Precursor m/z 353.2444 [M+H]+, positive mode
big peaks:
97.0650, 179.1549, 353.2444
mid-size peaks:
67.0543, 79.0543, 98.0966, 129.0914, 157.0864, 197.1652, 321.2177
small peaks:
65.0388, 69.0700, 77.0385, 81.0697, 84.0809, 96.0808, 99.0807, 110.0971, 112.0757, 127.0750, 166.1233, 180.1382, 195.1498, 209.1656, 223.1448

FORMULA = C19H32N2O4
SMILES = COCC1(C(=O)N2CCC(CN3CCCCC3=O)CC2)CCOCC1
NAME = 1-({1-[4-(methoxymethyl)oxane-4-carbonyl]piperidin-4-yl}methyl)piperidin-2-one
INSTRUMENT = Bruker timsTOF Pro 2
COLLISION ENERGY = 20/40/60 eV combined
CCS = 183.4
